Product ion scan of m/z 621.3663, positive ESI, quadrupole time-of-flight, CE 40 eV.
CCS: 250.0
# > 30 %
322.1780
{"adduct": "[2M+Na]+", "formula": "C19H25NO2"}
